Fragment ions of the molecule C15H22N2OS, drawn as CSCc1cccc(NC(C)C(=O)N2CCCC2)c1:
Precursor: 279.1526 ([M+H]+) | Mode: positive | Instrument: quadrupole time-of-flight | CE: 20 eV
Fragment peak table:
ms2 = [(72.0814, 0.029, "C4H10N+"), (133.0891, 0.051, "C9H11N+"), (134.0969, 0.167, "C9H12N+"), (180.0847, 1.000, "C10H14NS+"), (231.1500, 0.020, "C14H19N2O+"), (279.1533, 0.063, "C15H23N2OS+")]
Collision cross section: 166.3
